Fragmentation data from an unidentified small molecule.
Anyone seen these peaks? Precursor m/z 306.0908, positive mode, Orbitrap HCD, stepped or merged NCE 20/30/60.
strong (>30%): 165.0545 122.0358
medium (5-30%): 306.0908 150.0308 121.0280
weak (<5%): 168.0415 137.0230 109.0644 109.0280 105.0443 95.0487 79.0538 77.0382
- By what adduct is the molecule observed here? [M+H]+
- What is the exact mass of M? 305.0834
- Elemental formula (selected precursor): C14H16N3O3S+
- Which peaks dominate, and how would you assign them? 165.0545 C9H9O3+, 121.0280 C7H5O2+, 95.0487 C6H7O+
- Which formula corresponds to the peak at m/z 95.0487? C6H7O+
- Which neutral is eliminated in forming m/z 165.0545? C5H7N3S
- Which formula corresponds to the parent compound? C14H15N3O3S
- Anyone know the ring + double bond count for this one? 9
- Groups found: amide; methoxy; benzene ring
- What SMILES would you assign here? COc1cccc(C(=O)Nc2nnc(C3CC3)s2)c1OC
